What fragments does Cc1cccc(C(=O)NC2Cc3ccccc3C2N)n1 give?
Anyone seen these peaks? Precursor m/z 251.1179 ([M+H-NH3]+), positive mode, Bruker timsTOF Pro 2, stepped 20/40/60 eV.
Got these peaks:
m/z (Th),int
92.0502,100
110.0602,5
115.0549,30
120.0447,18
130.0666,6
233.1079,77
251.1187,76
Ion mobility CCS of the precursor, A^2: 165.7
